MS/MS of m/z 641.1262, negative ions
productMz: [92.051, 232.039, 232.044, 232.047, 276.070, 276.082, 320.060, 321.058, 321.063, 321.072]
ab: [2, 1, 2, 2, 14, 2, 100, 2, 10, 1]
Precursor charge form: [2M-H]-
Deduce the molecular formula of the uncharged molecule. C15H15NO5S
Label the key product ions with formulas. 320.060 C15H14NO5S-; 276.070 C14H14NO3S-
Substructure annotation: carboxylic acid, aniline nitrogen, sulfonamide, benzene ring
Proposed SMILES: CCOc1ccc(S(=O)(=O)Nc2ccccc2)cc1C(=O)O
Which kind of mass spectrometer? Bruker timsTOF Pro 2
Energy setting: 20 eV
Collision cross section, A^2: 233.1
